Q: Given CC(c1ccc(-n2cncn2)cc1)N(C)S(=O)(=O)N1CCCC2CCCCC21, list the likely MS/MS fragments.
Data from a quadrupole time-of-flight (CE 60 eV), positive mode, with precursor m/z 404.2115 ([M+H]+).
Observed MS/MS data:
81.0698, 6
91.0545, 7
96.0811, 10
117.0577, 5
118.0654, 11
131.0611, 11
133.0894, 3
145.0710, 17
157.0639, 2
159.0834, 5
160.0867, 3
172.0874, 23
174.1034, 74
187.0988, 100
201.1142, 3
